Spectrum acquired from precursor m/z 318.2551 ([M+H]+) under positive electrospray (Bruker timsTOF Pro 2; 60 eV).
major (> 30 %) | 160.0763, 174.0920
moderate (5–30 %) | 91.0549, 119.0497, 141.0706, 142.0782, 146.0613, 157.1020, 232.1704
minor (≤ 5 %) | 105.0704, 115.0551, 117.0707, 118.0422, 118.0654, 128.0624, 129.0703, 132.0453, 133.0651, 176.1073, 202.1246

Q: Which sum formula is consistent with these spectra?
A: C19H31N3O
Q: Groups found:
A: amide, secondary amine, tertiary amine, benzene ring, piperazine
Q: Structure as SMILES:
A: CN(CCN1CCNCC1)C(=O)c1ccccc1CC(C)(C)C
